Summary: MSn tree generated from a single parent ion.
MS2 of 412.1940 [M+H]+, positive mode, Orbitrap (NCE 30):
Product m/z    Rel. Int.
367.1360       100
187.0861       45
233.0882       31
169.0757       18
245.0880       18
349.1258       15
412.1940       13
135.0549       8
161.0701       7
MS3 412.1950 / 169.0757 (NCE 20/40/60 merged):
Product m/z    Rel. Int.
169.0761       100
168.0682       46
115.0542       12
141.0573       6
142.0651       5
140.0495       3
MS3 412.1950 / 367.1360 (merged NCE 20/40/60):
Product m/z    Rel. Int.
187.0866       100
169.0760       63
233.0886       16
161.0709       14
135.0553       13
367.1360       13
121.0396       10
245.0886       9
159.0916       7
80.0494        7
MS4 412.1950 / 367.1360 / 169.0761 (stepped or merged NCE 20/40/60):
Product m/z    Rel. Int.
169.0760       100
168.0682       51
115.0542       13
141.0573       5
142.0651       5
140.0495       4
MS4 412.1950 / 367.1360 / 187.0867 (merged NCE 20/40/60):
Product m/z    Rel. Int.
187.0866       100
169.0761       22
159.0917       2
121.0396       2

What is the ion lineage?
C22H24F2N5O+, minus C11H15F2N3O gives C11H9N2+
C22H24F2N5O+, minus C2H7N gives C20H17F2N4O+, minus C9H8F2N2O gives C11H9N2+
C22H24F2N5O+, minus C2H7N gives C20H17F2N4O+, minus C9H6F2N2 gives C11H11N2O+
Which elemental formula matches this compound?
C22H23F2N5O
Propose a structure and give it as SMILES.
CN(C)C(=O)c1cccnc1N1CCC(c2ncc(-c3ccc(F)c(F)c3)[nH]2)CC1
